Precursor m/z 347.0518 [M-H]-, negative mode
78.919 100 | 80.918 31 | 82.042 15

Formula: C15H17BrN4O
Fragments: 82.042 C3H4N3-; 78.919 Br-
Diagnostic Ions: 78.919 = bromide
Smiles: Cc1ccc(C(=O)NCCc2nncn2C2CC2)cc1Br
Instrument: Bruker timsTOF Pro 2
Collision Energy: 60 eV
Ccs: 176.6
